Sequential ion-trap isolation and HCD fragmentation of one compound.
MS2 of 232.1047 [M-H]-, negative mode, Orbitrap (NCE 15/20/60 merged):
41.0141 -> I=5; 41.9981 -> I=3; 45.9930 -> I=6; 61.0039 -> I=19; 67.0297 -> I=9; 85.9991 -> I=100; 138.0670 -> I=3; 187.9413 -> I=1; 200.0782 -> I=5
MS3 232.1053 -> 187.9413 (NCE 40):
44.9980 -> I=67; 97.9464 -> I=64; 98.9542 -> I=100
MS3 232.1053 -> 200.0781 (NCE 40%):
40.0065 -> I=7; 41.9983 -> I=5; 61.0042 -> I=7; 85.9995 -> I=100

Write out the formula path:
C7H14N5O4- -(CH4O)-> C6H10N5O3-
FORMULA	C7H15N5O4
NAME	methyl (2S)-2-amino-5-[(N-nitrocarbamimidoyl)amino]pentanoate
SMILES	COC(=O)C(N)CCCN=C(N)N[N+](=O)[O-]
